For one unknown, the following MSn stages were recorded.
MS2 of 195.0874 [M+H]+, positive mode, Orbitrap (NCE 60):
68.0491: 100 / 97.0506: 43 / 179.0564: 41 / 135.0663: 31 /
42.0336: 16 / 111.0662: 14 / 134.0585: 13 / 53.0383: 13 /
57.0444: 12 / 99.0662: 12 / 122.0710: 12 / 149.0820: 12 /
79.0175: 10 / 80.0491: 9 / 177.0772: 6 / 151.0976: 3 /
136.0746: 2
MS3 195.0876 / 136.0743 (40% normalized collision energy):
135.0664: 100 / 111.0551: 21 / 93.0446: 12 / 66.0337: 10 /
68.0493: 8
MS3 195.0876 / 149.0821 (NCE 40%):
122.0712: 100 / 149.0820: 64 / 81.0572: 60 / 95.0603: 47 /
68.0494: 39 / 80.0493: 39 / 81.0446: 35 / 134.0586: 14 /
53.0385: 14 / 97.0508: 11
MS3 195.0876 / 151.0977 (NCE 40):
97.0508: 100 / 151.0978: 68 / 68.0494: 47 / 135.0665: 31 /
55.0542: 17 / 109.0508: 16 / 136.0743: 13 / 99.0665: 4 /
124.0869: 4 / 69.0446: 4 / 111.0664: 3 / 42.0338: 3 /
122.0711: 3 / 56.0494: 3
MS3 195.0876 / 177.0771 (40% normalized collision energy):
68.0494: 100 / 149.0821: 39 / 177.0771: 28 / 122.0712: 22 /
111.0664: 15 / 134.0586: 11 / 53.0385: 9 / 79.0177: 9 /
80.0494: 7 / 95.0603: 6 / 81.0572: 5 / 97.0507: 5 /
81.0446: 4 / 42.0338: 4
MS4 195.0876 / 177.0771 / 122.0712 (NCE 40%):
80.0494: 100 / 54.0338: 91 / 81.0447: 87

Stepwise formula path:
C8H11N4O2+, minus C2H3O2 gives C6H8N4+
C8H11N4O2+, minus CH2O2 gives C7H9N4+
C8H11N4O2+, minus CO2 gives C7H11N4+
C8H11N4O2+, minus H2O gives C8H9N4O+, minus C2HNO gives C6H8N3+
Proposed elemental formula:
C8H10N4O2
Write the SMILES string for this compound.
CC1=C(C(=O)O)Cn2ncnc2N1C
